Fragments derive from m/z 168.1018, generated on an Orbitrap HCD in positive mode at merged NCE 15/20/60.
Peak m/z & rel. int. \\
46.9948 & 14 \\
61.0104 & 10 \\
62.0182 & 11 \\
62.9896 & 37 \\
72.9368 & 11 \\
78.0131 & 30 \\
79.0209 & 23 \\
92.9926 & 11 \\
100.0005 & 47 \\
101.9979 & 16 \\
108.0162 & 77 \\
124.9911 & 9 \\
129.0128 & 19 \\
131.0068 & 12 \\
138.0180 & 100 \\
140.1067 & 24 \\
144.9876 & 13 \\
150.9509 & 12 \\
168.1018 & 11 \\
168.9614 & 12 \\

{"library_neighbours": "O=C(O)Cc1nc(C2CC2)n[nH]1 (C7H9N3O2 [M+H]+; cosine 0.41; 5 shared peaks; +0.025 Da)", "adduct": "[M+H-H2O]+", "neutral_mass": "185.1052", "candidate_formulas": "C9H15NO3 (-0.6 ppm)", "formula": "C9H15NO3", "groups": "carboxylic acid; lactam", "smiles": "O=C(O)CN1CCCCCCC1=O", "name": "2-(2-oxoazocan-1-yl)acetic acid"}
